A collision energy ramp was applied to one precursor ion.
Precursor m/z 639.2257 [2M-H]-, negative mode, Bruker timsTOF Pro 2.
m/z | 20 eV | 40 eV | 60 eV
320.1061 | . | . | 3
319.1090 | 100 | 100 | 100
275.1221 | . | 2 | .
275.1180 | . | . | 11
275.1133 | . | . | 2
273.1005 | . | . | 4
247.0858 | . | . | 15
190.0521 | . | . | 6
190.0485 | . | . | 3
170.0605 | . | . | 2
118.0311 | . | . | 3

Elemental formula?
C19H16N2O3
Please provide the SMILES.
C(CC(=O)O)c1ccc(NC(=O)c2ccc3ncccc3c2)cc1
